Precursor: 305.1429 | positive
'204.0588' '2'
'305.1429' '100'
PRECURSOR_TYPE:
[M+H]+
From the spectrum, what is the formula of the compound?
C15H20N4OS
Which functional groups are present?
tertiary amine; pyrrolidine; thiophene; pyrimidine
Suggested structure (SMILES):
c1nc(NC2CCN(C3CCOCC3)C2)c2sccc2n1
Name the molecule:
1-(oxan-4-yl)-N-{thieno[3,2-d]pyrimidin-4-yl}pyrrolidin-3-amine
MS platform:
Orbitrap ID-X
Energy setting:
NCE 20
